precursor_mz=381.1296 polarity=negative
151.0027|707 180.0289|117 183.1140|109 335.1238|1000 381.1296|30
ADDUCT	[M+HCOO]-
CANDIDATE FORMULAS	C17H21FN2O2S (+1.8 ppm), C17H24N2OS2 (-4.8 ppm), C15H25ClO6 (-7.6 ppm), C14H17FN6O3 (-9.6 ppm); 65 CHNOPSFCl formulas within 10 ppm
FORMULA	C17H21FN2O2S
FRAGMENTS	335.1238 C17H20FN2O2S-, 180.0289 C9H7FNS-, 151.0027 C8H4FS-
SMILES	O=C(NCc1cc2cc(F)ccc2s1)NC(C)C1CCOCC1
INSTRUMENT	Bruker timsTOF Pro 2
COLLISION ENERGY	20/40/60 eV combined
CCS	194.4
